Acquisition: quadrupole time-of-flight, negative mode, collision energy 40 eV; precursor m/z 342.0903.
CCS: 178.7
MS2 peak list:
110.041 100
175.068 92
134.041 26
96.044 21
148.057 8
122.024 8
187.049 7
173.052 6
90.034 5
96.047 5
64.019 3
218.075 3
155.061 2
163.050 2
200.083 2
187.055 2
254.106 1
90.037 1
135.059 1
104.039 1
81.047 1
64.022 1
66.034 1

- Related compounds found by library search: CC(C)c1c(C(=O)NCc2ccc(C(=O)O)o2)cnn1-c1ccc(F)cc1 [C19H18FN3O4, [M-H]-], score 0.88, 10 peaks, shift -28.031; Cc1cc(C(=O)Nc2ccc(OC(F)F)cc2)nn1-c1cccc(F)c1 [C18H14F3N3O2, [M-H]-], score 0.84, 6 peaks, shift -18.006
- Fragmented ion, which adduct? [M-H]-
- Molecule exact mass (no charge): 343.0968
- Formula: C17H14FN3O4
- Assign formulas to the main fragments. 175.068 C10H8FN2-, 173.052 C10H6FN2-, 122.024 C6H4NO2-, 96.044 C5H6NO-, 64.019 C4H2N-
- Structure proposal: Cc1c(C(=O)NCc2ccc(C(=O)O)o2)cnn1-c1ccc(F)cc1
